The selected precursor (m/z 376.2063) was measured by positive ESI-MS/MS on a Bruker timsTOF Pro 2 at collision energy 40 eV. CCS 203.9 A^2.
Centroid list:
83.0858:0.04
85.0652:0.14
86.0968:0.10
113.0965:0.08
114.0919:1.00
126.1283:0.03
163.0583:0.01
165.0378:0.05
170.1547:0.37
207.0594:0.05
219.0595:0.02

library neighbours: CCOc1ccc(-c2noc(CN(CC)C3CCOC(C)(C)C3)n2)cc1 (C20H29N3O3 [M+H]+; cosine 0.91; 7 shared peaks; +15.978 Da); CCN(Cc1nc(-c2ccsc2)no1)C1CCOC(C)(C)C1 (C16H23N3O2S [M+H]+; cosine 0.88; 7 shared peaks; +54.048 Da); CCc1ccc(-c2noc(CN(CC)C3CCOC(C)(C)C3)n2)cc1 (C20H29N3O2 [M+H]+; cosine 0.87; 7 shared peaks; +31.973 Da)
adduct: [M+H]+
formula: C20H29N3O2S
fragments: 170.1547 C10H20NO+; 114.0919 C6H12NO+; 85.0652 C5H9O+
smiles: CCN(Cc1nnc(-c2cc3c(s2)CCCC3)o1)C1CCOC(C)(C)C1
name: N-ethyl-2,2-dimethyl-N-{[5-(4,5,6,7-tetrahydro-1-benzothiophen-2-yl)-1,3,4-oxadiazol-2-yl]methyl}oxan-4-amine
